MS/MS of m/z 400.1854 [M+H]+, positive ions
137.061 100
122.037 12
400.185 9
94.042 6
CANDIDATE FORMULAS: C19H24F3N3O3 (+2.9 ppm), C24H27ClFNO (+4.0 ppm), C27H26ClN (+6.9 ppm); 90 CHNOPSFCl formulas within 10 ppm
FORMULA: C19H24F3N3O3
SMILES: COc1ccc(CN2CCOCC2c2c(C)nn(CC(F)(F)F)c2C)cc1O
INSTRUMENT: Bruker timsTOF Pro 2
COLLISION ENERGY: 20/40/60 eV combined
CCS: 190.6
